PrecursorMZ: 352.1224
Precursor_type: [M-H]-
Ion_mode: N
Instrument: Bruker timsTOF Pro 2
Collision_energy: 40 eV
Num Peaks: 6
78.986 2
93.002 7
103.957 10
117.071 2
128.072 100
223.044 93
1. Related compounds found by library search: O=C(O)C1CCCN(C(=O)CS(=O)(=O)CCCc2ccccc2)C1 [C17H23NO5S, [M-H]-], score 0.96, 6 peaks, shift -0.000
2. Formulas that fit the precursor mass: C17H23NO5S (0.0 ppm), C12H24ClN5O3S (+2.4 ppm), C10H17F6N5O2 (+2.9 ppm); 71 CHNOPSFCl formulas within 10 ppm
3. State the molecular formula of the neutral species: C17H23NO5S
4. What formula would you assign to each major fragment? 223.044 C11H11O3S-; 128.072 C6H10NO2-; 103.957 C2O3S-; 93.002 C2H5O2S-
5. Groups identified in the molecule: carboxylic acid; amide; sulfone; benzene ring; pyrrolidine
6. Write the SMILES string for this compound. CC1(C(=O)O)CCN(C(=O)CS(=O)(=O)CCCc2ccccc2)C1
